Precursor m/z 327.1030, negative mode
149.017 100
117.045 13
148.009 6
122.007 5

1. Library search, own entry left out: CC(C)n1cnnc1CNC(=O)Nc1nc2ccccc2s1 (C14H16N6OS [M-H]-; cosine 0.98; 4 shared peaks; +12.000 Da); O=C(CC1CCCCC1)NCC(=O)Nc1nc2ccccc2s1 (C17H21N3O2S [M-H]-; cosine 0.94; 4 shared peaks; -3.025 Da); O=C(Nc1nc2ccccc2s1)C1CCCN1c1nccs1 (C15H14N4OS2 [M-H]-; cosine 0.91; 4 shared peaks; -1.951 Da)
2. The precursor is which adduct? [M-H]-
3. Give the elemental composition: C15H16N6OS
4. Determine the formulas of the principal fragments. 149.017 C7H5N2S-; 148.009 C7H4N2S-; 117.045 C7H5N2-
5. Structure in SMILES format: n12c(nnc1CNC(=O)Nc1nc3ccccc3s1)CCCC2
6. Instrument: Bruker timsTOF Pro 2
7. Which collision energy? 60 eV
8. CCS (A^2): 179.5
